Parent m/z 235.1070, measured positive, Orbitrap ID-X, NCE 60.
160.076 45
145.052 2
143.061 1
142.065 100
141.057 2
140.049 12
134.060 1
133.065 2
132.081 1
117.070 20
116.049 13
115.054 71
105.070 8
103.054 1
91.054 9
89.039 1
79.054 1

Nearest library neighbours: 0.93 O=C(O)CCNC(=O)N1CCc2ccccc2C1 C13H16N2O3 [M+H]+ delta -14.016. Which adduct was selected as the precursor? [M+H]+. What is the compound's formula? C12H14N2O3. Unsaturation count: 7. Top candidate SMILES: O=C(O)CNC(=O)N1CCc2ccccc2C1.
